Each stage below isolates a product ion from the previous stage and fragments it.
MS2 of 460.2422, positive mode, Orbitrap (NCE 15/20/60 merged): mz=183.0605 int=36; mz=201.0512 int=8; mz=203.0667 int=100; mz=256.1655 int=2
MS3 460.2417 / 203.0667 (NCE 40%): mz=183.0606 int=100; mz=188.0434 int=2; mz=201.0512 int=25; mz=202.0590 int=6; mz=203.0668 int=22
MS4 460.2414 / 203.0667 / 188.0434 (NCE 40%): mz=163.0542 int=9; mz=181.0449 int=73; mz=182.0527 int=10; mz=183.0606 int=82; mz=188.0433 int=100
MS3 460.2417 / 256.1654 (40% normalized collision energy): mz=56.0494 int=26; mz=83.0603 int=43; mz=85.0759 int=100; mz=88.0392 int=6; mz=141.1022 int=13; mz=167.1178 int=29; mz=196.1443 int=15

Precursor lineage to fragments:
C25H32F2N3O3+, minus C12H23N3O3 gives C13H9F2+, minus CH3 gives C12H6F2+
C25H32F2N3O3+, minus C13H10F2 gives C12H22N3O3+
ADDUCT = [M+H]+
FORMULA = C25H31F2N3O3
NAME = C25H31F2N3O3
SMILES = CCC(C)C(NC(=O)N1CCN(C(c2ccc(F)cc2)c2ccc(F)cc2)CC1)C(=O)OC
